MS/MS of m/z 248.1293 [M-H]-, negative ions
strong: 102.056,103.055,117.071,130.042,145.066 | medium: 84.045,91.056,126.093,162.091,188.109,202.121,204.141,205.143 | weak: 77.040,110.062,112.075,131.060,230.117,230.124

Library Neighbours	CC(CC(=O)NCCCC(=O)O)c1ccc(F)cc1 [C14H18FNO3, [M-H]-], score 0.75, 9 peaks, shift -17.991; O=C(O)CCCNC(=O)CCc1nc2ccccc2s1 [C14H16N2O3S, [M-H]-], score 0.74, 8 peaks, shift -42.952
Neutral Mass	249.1365
Candidate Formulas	C14H19NO3 (+0.3 ppm), C12H21F2NS (+1.2 ppm), C7H16FN7O2 (+6.5 ppm), C12H16FN5 (-9.6 ppm); 8 CHNOPSFCl formulas within 10 ppm
Formula	C14H19NO3
Fragments	117.071 C9H9-, 103.055 C8H7-, 102.056 C4H8NO2-
Name	4-(2-benzylpropanamido)butanoic acid
Smiles	CC(Cc1ccccc1)C(=O)NCCCC(=O)O
Instrument	Bruker timsTOF Pro 2
Collision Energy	40 eV
Ccs	162.2
